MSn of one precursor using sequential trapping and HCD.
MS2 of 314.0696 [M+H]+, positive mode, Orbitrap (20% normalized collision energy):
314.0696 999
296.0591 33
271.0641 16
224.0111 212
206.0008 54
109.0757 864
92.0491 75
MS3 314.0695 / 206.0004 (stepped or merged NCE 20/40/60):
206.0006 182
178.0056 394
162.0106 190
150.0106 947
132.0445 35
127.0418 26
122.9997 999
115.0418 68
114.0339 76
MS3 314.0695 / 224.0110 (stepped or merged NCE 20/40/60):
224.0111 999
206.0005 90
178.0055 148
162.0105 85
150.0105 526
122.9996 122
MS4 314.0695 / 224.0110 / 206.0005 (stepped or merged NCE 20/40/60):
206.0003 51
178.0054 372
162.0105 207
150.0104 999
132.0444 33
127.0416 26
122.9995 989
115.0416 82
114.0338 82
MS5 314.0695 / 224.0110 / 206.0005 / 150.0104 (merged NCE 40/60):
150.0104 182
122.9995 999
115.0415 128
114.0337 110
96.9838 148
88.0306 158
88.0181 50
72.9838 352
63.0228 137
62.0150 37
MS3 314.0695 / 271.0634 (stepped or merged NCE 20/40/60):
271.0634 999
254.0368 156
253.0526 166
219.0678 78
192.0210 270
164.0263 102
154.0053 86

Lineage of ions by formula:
C16H13ClN3O2+, minus C6H8N2 gives C10H5ClNO2+
C16H13ClN3O2+, minus CHNO gives C15H12ClN2O+
{"formula": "C16H12ClN3O2", "smiles": "O=C(NCc1cccnc1)c1c[nH]c2ccc(Cl)cc2c1=O"}
